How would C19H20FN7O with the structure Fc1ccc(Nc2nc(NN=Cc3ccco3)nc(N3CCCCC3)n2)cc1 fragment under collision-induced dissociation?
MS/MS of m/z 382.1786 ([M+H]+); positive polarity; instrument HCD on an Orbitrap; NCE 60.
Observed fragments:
strong (>30%): 259.1095 84.0803 287.1407 111.0911 204.0674 137.0505 179.0721 245.0937
